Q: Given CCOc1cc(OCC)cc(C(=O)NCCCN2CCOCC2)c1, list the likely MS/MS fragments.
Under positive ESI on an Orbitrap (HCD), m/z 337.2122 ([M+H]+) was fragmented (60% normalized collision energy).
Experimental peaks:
(108.0201,2) / (109.0643,3) <C7H9O+> / (134.0960,8) <C9H12N+> / (136.0514,7) <C8H8O2+> / (137.0593,4) <C8H9O2+> / (165.0544,3) <C9H9O3+> / (183.1012,22) / (193.0855,100) <C11H13O3+> / (250.1433,9) <C14H20NO3+>
